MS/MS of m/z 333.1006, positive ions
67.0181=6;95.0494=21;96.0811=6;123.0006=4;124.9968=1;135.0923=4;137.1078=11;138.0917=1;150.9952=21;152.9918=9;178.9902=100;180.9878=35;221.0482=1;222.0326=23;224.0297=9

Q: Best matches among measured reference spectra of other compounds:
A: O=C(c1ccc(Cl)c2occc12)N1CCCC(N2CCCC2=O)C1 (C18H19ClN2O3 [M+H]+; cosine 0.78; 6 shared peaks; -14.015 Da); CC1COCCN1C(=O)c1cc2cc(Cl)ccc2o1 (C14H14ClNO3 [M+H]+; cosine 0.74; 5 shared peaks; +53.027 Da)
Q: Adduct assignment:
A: [M+H]+
Q: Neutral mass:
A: 332.0928
Q: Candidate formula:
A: C17H17ClN2O3
Q: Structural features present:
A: amide, lactam, benzene ring, furan, aryl chloride
Q: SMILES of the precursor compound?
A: O=C1CC2(CCC2)N(C(=O)c2ccc(Cl)c3occc23)CCN1
Q: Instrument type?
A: Bruker timsTOF Pro 2
Q: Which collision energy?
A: 40 eV
Q: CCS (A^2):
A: 173.1
